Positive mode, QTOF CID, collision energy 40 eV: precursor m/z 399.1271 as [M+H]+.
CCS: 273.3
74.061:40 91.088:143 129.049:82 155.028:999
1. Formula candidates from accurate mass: C15H22N6O3S2 (+0.9 ppm), C12H24Cl2N8OS (+6.9 ppm), C12H18N10O4S (-8.8 ppm); 182 CHNOPSFCl formulas within 10 ppm
2. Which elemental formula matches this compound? C15H22N6O3S2
3. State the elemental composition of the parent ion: C15H23N6O3S2+
4. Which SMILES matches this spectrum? c1(NC(=O)NCC(O)CNC(=O)Nc2nc(C)c(C)s2)nc(C)c(C)s1
